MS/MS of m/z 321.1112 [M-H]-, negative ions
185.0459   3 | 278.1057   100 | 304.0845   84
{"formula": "C16H14N6O2", "precursor_ion": "C16H13N6O2-", "fragments": "304.0845 C16H10N5O2-, 278.1057 C15H12N5O-", "groups": "amide, urea, benzene ring", "smiles": "N(C(=O)c1cccc(NC(N)=O)c1)c1cccc(-c2nnc[nH]2)c1", "instrument": "Bruker timsTOF Pro 2", "collision_energy": "20 eV", "ccs": "181.3"}
